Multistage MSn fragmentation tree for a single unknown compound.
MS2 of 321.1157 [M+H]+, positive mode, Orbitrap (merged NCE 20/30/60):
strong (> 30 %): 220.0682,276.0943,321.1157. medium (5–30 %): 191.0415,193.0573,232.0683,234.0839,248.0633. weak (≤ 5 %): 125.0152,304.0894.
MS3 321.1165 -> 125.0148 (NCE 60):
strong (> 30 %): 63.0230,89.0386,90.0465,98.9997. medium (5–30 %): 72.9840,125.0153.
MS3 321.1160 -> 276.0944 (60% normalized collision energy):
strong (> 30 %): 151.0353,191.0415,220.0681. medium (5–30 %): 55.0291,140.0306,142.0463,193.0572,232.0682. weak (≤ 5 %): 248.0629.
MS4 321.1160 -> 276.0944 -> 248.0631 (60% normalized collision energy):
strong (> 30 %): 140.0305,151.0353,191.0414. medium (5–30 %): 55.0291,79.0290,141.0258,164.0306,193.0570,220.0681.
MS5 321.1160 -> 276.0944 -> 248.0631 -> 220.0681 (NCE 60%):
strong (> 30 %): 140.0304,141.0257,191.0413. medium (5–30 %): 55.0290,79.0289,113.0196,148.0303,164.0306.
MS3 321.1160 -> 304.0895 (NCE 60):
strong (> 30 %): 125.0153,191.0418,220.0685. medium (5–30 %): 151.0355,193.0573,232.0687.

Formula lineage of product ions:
C15H15F2N4O2+ -(CH3NO)-> C14H12F2N3O+ -(C2H4)-> C12H8F2N3O+ -(CO)-> C11H8F2N3+
C15H15F2N4O2+ -(H3N)-> C15H12F2N3O2+
FORMULA	C15H14F2N4O2
SMILES	NC(=O)C1CN(c2ccc(-c3c(F)cccc3F)nn2)CCO1
